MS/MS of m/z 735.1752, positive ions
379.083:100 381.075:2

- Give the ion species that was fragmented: [2M+Na]+
- Neutral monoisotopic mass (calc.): 356.0928
- Write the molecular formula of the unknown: C19H17ClN2O3
- MS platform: Bruker timsTOF Pro 2
- Collision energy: stepped 20/40/60 eV
- CCS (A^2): 269.1
